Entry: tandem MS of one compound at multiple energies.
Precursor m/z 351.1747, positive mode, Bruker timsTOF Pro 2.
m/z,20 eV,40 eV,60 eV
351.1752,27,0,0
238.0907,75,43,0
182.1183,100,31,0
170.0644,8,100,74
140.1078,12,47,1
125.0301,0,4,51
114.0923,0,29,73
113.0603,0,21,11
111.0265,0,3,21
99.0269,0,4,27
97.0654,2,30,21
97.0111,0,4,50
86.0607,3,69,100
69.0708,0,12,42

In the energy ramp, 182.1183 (C10H16NO2+) starts as the base peak and 86.0607 (C4H8NO+) ends as it.
Question: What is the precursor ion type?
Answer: [M+H]+
Question: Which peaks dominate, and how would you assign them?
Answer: 238.0907 C12H16NO2S+, 182.1183 C10H16NO2+, 170.0644 C8H12NOS+, 140.1078 C8H14NO+, 125.0301 C6H7NS+, 114.0923 C6H12NO+, 113.0603 C6H9O2+, 111.0265 C6H7S+
Question: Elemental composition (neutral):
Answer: C18H26N2O3S
Question: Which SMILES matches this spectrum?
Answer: CC(CC(=O)N1CCOC(c2cccs2)C1)NC(=O)C1CCCC1
